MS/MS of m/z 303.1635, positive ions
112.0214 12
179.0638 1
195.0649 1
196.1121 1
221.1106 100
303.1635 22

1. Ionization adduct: [M+H]+
2. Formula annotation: C16H22N4S
3. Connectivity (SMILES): n1(C2CC3CCC(C2)N3Cc2csc(C)n2)cc(C)cn1
4. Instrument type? Orbitrap ID-X
5. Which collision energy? 30% (normalized)
